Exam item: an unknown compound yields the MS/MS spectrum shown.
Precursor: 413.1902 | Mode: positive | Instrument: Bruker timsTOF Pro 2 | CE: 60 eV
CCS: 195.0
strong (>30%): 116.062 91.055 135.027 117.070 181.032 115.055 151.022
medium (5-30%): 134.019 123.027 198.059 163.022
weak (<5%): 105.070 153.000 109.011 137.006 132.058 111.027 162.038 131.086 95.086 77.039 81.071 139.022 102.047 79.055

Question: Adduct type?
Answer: [M+H]+
Question: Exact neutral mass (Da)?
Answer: 412.1821
Question: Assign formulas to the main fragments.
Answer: 181.032 C9H9O2S+, 135.027 C8H7S+, 117.070 C9H9+, 116.062 C9H8+, 91.055 C7H7+
Question: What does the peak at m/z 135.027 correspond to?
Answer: C8H7S+
Question: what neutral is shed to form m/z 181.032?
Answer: C14H20N2O
Question: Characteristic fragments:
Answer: 91.055 = benzyl/tropylium
Question: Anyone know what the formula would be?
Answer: C23H28N2O3S
Question: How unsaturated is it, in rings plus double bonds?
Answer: 11
Question: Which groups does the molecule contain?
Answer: urea; benzene ring
Question: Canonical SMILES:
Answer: O=C(NCC1CS(=O)(=O)c2ccccc21)NC1CCCC(c2ccccc2)CC1
